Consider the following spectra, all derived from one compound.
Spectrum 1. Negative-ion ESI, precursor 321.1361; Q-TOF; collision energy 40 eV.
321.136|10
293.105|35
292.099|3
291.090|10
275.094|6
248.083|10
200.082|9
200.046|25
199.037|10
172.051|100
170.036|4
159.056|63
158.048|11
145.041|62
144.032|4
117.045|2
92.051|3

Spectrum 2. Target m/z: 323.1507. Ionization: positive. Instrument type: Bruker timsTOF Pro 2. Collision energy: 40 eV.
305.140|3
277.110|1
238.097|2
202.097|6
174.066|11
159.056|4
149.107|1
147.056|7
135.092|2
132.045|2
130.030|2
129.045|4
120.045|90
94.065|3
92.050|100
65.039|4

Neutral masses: 322.1434 from 321.1361 as [M-H]-; 322.1434 from 323.1507 as [M+H]+.
Formula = C18H18N4O2
Fragments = from the [M+H]+ precursor, 202.097 C11H12N3O+, 174.066 C9H8N3O+, 147.056 C8H7N2O+, 120.045 C7H6NO+, 92.050 C6H6N+
Smiles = C(c1nc2ccccc2c(=O)[nH]1)N(CC)C(=O)c1ccnc(C)c1
